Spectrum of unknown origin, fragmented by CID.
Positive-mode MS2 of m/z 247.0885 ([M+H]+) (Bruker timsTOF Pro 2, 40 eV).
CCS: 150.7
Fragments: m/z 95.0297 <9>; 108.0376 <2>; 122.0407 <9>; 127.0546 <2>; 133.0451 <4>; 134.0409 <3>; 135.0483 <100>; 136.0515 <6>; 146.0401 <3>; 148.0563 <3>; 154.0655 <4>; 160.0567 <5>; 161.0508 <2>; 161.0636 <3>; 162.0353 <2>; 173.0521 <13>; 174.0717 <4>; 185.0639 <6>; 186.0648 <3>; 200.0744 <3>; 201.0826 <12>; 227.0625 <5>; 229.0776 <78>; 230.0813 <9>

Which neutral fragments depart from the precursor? H2O (water) to 229.0776; CH2O2 (formic acid (or H2O + CO)) to 201.0826; C3H6O2 (C3H6O2 (methyl acetate or propionic acid)) to 173.0521. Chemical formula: C13H11FN2O2. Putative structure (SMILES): O=C(O)c1nn(-c2ccccc2F)c2c1CCC2. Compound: 1-(2-fluorophenyl)-1H,4H,5H,6H-cyclopenta[c]pyrazole-3-carboxylic acid.
